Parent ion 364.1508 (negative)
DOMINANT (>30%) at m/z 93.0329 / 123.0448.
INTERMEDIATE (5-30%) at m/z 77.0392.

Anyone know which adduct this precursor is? [M+HCOO]-. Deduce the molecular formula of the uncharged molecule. C16H21N3O4. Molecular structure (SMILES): OCc1cccc(OCc2cn(CC3(O)CCCOC3)nn2)c1. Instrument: Bruker timsTOF Pro 2. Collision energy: 60 eV. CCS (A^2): 181.7.
